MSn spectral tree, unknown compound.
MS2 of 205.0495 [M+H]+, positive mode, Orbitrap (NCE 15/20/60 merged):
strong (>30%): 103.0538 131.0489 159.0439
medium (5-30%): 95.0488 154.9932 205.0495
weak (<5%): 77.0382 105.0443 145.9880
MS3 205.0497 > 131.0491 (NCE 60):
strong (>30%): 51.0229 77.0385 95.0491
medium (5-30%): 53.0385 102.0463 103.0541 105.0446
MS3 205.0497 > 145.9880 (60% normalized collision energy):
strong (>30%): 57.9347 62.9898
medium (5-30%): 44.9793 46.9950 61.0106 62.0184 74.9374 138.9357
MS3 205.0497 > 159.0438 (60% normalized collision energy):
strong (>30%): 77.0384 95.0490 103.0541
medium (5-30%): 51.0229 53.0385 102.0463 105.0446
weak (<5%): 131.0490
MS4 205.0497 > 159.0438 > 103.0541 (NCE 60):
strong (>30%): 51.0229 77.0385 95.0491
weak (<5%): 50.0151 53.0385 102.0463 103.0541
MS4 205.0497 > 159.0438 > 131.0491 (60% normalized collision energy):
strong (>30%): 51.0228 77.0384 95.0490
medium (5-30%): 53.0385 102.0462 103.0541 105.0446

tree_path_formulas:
C11H9O4+ -(C2H2O3)-> C9H7O+
C11H9O4+ -(CH2O2)-> C10H7O2+ -(C2O2)-> C8H7+
C11H9O4+ -(CH2O2)-> C10H7O2+ -(CO)-> C9H7O+
What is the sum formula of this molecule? C11H8O4
Structure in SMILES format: O=C(O)Cc1cc2ccccc2c(=O)o1
